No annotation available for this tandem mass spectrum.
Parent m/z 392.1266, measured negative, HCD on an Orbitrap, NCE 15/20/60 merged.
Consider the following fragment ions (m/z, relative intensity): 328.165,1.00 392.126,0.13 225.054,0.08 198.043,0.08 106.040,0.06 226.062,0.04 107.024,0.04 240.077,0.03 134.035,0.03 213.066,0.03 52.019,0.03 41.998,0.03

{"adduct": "[M-H]-", "formula": "C18H23N3O5S", "smiles": "COc1cccc(C(=O)Nc2c3c(nn2C(C)(C)C)CS(=O)(=O)C3)c1OC"}
